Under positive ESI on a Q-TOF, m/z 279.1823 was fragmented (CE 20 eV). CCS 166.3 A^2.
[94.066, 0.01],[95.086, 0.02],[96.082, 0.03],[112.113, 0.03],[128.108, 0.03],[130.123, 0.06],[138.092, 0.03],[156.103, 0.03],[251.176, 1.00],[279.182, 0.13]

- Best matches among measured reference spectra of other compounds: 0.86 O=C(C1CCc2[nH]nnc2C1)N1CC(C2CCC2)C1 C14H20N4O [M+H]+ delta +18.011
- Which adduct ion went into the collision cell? [M+H]+
- MolecularFormula: C14H22N4O2
- Major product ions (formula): 156.103 C8H14NO2+; 138.092 C8H12NO+; 130.123 C7H16NO+; 96.082 C6H10N+
- Tentative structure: c12nn[nH]c1CCC(C(=O)N1CCCC(C)C1CO)C2
